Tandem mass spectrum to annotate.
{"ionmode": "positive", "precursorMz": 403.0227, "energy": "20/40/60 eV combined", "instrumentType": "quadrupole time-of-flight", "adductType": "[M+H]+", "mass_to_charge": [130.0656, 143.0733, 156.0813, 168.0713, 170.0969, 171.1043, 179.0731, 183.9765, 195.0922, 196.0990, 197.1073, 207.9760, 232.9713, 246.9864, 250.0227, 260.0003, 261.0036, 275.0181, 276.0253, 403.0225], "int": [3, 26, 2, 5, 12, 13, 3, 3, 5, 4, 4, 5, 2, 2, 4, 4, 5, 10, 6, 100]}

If [M+H]+ is correct, the neutral compound is 403.0227 - 1.0073 = 402.0154 Da.
The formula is C17H15BrN4OS (+1.1 ppm, RDBE 12).
Product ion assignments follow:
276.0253 C15H6N3OS+, loss of C2H10BrN
250.0227 C12H13BrN+, loss of C5H3N3OS
207.9760 C9H7BrN+, loss of C8H9N3OS
171.1043 C12H13N+, loss of C5H3BrN3OS
170.0969 C12H12N+, loss of C5H4BrN3OS
Each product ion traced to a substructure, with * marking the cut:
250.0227 *N1c2ccc(Br)cc2C2CCCCC21
171.1043 *c1ccc2c(c1)C1CCCCC1N2*
170.0969 *c1ccc2c(c1)C1CCCCC1N2*
Structure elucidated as O=c1ccnc2sc(N3c4ccc(Br)cc4C4CCCCC43)nn12; its formula is C17H15BrN4OS.
